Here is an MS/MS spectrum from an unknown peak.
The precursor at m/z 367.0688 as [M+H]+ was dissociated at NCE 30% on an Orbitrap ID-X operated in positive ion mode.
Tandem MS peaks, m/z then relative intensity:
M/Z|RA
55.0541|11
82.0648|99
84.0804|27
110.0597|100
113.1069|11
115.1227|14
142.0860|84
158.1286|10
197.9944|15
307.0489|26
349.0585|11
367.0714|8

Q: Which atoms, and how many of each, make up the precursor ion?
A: C16H16ClN2O6+
Q: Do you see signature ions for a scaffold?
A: 84.0804 = tetrahydropyridinium (piperidine type)
Q: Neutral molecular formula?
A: C16H15ClN2O6
Q: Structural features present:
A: ester, imide, methoxy, urea, benzene ring, piperidine, aryl chloride
Q: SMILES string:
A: Clc1cc2c(cc1N1C(=O)C3CC(C(=O)OC)CCN3C1=O)OCO2
